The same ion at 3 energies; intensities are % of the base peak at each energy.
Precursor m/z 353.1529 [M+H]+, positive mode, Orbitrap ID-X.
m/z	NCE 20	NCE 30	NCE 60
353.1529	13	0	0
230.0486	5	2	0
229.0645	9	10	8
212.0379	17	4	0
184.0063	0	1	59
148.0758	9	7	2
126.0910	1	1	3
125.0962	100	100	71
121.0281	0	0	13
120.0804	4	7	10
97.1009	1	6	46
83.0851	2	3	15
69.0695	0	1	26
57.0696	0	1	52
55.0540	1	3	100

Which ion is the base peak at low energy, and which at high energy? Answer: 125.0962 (C8H13O+) and 55.0540 (C4H7+), respectively.
Annotated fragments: 212.0379 C9H10NO3S+; 184.0063 C7H6NO3S+; 125.0962 C8H13O+; 97.1009 C7H13+; 83.0851 C6H11+; 69.0695 C5H9+; 57.0696 C4H9+; 55.0540 C4H7+
Candidate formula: C17H24N2O4S
SMILES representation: CN(C)C(=O)c1ccc(S(=O)(=O)NC(=O)C2C(C)(C)C2(C)C)cc1
